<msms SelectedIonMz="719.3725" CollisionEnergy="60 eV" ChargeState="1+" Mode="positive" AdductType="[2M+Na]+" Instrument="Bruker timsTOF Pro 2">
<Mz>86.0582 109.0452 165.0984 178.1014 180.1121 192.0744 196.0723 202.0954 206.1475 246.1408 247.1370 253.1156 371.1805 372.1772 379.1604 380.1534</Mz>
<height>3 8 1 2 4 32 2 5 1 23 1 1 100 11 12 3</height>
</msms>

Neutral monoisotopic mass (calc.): 348.1910. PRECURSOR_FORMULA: C32H48N12NaO6+. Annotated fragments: 371.1805 C16H24N6NaO3+; 202.0954 C9H13N3NaO+; 192.0744 C7H11N3NaO2+. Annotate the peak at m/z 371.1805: C16H24N6NaO3+. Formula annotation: C16H24N6O3. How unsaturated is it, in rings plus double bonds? 8. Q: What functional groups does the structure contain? alcohol, urea, pyrrolidine, pyrazole. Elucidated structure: Cc1noc(C2CC(O)CN2C(=O)Nc2ccn(CCC(C)C)n2)n1.
